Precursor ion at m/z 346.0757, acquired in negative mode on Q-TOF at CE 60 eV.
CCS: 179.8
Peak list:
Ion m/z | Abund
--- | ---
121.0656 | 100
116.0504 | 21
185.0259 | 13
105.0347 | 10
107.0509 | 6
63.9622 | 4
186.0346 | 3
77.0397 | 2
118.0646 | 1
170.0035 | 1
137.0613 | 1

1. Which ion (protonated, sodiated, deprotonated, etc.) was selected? [M-H]-
2. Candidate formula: C17H17NO5S
3. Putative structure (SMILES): COCc1ccc(S(=O)(=O)N2c3ccccc3CC2C(=O)O)cc1
